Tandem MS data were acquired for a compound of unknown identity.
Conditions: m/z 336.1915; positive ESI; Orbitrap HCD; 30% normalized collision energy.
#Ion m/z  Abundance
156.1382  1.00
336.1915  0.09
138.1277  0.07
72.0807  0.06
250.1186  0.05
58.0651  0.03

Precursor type [M+H]+; M(neutral) = 336.1915 - 1.0073 = 335.1842 Da.
Formula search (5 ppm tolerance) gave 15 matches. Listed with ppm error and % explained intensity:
C17H25N3O4 -0.8 ppm, 100%
C12H26ClN7O2 +1.7 ppm, 100%
C11H26N7O3P +2.2 ppm, 100%
Parsimony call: C17H25N3O4 (-0.8 ppm, RDBE 7) beats C12H26ClN7O2, which covers the fragments equally but needs more heteroatom kinds.
Explaining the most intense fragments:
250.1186 C12H16N3O3+, loss of C5H10O
156.1382 C9H18NO+, loss of C8H8N2O3
138.1277 C9H16N+, loss of C8H10N2O4
72.0807 C4H10N+, loss of C13H16N2O4
Candidate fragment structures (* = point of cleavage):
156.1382 *C(C)N1CCCC(C(C)O)C1
138.1277 *C(C)C1CCCN(C(*)C)C1
In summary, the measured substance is Cc1c(NC(=O)C(C)N2CCCC(C(C)O)C2)cccc1[N+](=O)[O-], of composition C17H25N3O4.
Isomers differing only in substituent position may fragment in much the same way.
